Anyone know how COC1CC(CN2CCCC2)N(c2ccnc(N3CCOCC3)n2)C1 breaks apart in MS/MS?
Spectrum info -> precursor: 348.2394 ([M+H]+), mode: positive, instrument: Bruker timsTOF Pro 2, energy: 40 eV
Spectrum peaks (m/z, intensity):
175.098 / 2.6
179.093 / 2.5
193.109 / 2.7
194.116 / 3.5
201.114 / 11.8
205.109 / 11.9
206.115 / 6.1
207.125 / 4.3
221.104 / 6.1
236.127 / 8.1
245.140 / 37.8
262.142 / 2.6
277.166 / 100.0
348.240 / 3.0
